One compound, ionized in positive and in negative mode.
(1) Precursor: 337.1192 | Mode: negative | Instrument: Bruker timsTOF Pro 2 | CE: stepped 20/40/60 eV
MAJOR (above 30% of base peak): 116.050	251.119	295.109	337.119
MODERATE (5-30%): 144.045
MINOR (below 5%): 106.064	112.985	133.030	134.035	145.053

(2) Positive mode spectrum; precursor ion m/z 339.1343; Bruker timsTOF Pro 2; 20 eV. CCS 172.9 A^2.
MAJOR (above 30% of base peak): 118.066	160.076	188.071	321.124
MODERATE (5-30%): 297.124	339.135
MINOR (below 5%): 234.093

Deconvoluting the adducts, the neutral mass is 338.1265 from 337.1192 as [M-H]-; 338.1270 from 339.1343 as [M+H]+.
Neutral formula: C19H18N2O4. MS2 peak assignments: from the [M+H]+ precursor, 321.124 C19H17N2O3+; 297.124 C17H17N2O3+; 188.071 C11H10NO2+; 160.076 C10H10NO+; 118.066 C8H8N+. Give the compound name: 3-({[(2S)-1-acetyl-2,3-dihydro-1H-indol-2-yl]formamido}methyl)benzoic acid. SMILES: CC(=O)N1c2ccccc2CC1C(=O)NCc1cccc(C(=O)O)c1.
